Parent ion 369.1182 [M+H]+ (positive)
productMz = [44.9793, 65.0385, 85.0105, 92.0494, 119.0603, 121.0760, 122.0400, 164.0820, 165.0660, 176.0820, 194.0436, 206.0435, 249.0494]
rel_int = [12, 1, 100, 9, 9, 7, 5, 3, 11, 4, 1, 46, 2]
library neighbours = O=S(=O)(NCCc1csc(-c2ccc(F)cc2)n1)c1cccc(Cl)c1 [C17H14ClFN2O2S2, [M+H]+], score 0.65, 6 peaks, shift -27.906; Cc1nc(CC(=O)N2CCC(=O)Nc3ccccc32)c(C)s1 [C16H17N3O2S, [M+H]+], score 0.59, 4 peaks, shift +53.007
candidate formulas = C19H17FN4OS (+0.6 ppm), C18H19ClF2N2O2 (+1.7 ppm), C11H21F4N2O5P (-4.1 ppm), C18H22ClFN2OS (-4.4 ppm), C10H17FN6O8 (+4.7 ppm); 64 CHNOPSFCl formulas within 5 ppm
formula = C19H17FN4OS
smiles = O=C(NCCc1csc(-c2ccc(F)cc2)n1)c1cc2c(nn1)CCC2
instrument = Orbitrap ID-X
collision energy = 60% (normalized)
